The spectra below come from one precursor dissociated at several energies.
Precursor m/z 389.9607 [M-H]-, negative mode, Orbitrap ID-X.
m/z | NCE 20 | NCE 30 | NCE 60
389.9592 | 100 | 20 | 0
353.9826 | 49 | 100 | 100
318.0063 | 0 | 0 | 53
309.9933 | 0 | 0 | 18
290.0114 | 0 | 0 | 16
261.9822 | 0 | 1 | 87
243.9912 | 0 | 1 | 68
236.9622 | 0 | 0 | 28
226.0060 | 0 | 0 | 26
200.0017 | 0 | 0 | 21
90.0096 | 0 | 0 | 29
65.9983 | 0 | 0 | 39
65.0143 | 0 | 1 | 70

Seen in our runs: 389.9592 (C17H7Cl3N3O2-) tops the low-energy scan, 353.9826 (C17H6Cl2N3O2-) tops the high-energy scan.
- Annotate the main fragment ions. 353.9826 C17H6Cl2N3O2-; 318.0063 C17H5ClN3O2-; 309.9933 C16H6Cl2N3-; 290.0114 C16H5ClN3O-; 243.9912 C11H3ClN3O2-; 200.0017 C10H3ClN3-; 65.9983 C3NO-
- Which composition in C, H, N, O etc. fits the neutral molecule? C17H8Cl3N3O2
- In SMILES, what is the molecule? N#CC(=C(O)c1ccc(Cl)cc1Cl)c1nc2cc(Cl)ccc2c(=O)[nH]1
- What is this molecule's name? Ciliobrevin D
